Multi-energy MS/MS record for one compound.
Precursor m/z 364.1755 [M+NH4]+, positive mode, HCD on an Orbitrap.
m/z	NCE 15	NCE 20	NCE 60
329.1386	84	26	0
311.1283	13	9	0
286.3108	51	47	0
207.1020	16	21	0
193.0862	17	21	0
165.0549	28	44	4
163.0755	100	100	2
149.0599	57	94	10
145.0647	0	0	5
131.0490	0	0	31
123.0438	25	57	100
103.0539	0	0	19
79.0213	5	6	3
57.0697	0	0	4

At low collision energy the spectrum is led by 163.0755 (C10H11O2+); at high energy, 123.0438 (C7H7O2+) takes over.
MS2 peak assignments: 329.1386 C19H21O5+; 311.1283 C19H19O4+; 207.1020 C12H15O3+; 193.0862 C11H13O3+; 165.0549 C9H9O3+; 163.0755 C10H11O2+; 149.0599 C9H9O2+; 131.0490 C9H7O+. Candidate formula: C19H22O6. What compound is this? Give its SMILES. O=C(CCc1ccc(O)c(O)c1)CCC(O)Cc1ccc(O)c(O)c1.
